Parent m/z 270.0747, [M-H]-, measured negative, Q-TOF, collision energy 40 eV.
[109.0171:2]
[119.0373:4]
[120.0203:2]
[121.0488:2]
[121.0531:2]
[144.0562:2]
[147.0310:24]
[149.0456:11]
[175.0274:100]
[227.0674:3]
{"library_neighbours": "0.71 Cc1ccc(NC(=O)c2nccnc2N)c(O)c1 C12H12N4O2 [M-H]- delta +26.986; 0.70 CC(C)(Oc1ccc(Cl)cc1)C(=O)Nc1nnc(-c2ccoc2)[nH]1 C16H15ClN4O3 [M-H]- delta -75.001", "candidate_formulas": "C11H9N7O2 (+0.8 ppm), C10H19ClFNO2S (+3.9 ppm), C16H11F2NO (+4.1 ppm), C10H22ClNOS2 (-4.3 ppm); 30 CHNOPSFCl formulas within 10 ppm", "formula": "C11H9N7O2", "precursor_ion": "C11H8N7O2-", "fragments": "227.0674 C10H7N6O-; 175.0274 C7H3N4O2-; 149.0456 C6H5N4O-; 147.0310 C6H3N4O-; 119.0373 C5H3N4-", "groups": "amide; furan", "name": "3-amino-N-[5-(furan-2-yl)-4H-1,2,4-triazol-3-yl]pyrazine-2-carboxamide", "smiles": "Nc1nccnc1C(=O)Nc1nnc(-c2ccco2)[nH]1"}
